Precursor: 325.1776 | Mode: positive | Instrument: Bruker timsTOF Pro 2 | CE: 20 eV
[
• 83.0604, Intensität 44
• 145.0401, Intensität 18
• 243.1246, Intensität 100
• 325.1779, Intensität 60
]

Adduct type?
[M+H]+
Empirical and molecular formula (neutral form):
C17H20N6O
Parent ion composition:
C17H21N6O+
Ring/double-bond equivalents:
11
Proposed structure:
CN1CCN(C(=O)c2ccc3[nH]cnc3c2)CC1c1nccn1C
